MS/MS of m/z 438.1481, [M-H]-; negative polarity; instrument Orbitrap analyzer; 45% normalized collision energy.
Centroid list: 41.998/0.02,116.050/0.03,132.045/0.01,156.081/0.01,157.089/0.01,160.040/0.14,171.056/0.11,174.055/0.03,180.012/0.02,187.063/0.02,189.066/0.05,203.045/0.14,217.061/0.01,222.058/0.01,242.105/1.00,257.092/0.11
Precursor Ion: C23H24N3O4S-
Diagnostic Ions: 41.998 = cyanate
Formula: C23H25N3O4S
Rdbe: 13
Groups: amide; aniline nitrogen; sulfonamide; benzene ring
Smiles: Cc1ccc(-c2c(CC)noc2NC(C)=O)cc1S(=O)(=O)N1CCCc2ccccc21
Name: N-{3-ETHYL-4-[4-METHYL-3-(1,2,3,4-TETRAHYDROQUINOLINE-1-SULFONYL)PHENYL]-1,2-OXAZOL-5-YL}ACETAMIDE
